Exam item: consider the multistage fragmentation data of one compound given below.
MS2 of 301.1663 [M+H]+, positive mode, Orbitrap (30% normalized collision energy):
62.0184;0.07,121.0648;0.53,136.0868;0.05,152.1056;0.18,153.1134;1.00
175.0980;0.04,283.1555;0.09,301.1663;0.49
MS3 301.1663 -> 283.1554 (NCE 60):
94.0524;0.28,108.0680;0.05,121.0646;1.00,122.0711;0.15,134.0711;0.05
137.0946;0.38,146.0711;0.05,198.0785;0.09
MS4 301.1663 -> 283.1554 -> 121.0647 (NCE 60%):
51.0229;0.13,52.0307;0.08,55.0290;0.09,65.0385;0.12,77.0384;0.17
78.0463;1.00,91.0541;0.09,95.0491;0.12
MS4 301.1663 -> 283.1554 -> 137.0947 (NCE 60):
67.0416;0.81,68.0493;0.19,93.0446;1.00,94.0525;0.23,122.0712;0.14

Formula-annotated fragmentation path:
C16H21N4O2+ -(H2O)-> C16H19N4O+ -(C8H10N4)-> C8H9O+
C16H21N4O2+ -(H2O)-> C16H19N4O+ -(C9H8NO)-> C7H11N3+
{"formula": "C16H20N4O2", "smiles": "COc1ccc(CC(=O)NCc2ccnc(N(C)C)n2)cc1"}
